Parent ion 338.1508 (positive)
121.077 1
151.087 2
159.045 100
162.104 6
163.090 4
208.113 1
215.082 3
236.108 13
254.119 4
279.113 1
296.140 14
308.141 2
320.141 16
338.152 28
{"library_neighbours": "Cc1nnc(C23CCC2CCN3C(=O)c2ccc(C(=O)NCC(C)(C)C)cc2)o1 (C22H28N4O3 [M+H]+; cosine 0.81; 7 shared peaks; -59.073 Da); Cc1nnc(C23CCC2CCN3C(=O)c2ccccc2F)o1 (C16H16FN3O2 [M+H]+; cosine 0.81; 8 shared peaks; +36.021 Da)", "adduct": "[M+H]+", "neutral_mass": "337.1426", "formula": "C19H19N3O3", "fragments": "320.141 C19H18N3O2+; 296.140 C17H18N3O2+; 159.045 C10H7O2+", "rdbe": "12", "groups": "amide, alcohol, benzene ring, pyrrolidine, alkyne", "smiles": "Cc1nnc(C23CCC2CCN3C(=O)c2cccc(C#CCO)c2)o1", "instrument": "Bruker timsTOF Pro 2", "collision_energy": "20 eV", "ccs": "190.0"}
